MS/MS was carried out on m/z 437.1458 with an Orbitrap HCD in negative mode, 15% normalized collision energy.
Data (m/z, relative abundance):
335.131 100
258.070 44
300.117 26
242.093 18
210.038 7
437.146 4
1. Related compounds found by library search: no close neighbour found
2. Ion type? [M-H]-
3. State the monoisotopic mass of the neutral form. 438.1526
4. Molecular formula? C23H23FN4O2S
5. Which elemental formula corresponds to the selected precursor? C23H22FN4O2S-
6. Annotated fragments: 300.117 C16H18N3OS-; 258.070 C13H12N3OS-
7. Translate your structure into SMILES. CCC(SC1=Nc2ccccc2C2=NC(C(C)C)C(=O)N12)C(=O)Nc1ccc(F)cc1
